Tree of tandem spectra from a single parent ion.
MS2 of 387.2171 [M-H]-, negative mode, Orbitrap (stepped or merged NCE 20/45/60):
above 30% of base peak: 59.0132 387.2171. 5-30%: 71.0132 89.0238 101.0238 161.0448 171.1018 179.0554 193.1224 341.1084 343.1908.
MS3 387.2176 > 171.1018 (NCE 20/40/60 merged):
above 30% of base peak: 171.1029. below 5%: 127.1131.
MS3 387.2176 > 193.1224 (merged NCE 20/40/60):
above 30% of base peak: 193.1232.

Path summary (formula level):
C23H31O5- -(C14H16O2)-> C9H15O3-
C23H31O5- -(C11H14O3)-> C12H17O2-
Formula: C23H32O5
Class: Lipids and lipid-like molecules > Fatty Acyls
Smiles: C(CC=CCC1C(O)CC(O)C1C=CC(O)CCc1ccccc1)CC(=O)O
Name: Bimatoprost Acid
